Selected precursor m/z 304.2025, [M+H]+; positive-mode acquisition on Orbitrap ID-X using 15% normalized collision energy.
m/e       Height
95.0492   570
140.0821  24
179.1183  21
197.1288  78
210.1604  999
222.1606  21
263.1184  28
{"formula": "C17H25N3O2", "smiles": "CCC(CC)n1nc(C(=O)N(C)Cc2ccc(C)o2)cc1C"}
